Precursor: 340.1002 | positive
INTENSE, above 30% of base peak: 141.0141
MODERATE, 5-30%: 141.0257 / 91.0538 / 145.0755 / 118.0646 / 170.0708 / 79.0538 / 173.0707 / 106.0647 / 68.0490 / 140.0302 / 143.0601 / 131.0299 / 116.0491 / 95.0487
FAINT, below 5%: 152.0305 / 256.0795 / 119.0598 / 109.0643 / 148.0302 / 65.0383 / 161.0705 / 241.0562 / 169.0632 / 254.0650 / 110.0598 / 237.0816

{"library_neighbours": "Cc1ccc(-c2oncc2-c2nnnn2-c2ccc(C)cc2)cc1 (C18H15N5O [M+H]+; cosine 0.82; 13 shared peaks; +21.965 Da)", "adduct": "[M+H]+", "formula": "C17H11F2N5O", "fragments": "152.0305 C8H4F2N+, 91.0538 C7H7+, 79.0538 C6H7+", "smiles": "Cc1ccc(-n2nnnc2-c2cnoc2-c2ccc(F)cc2F)cc1", "instrument": "Orbitrap ID-X", "collision_energy": "60% (normalized)"}
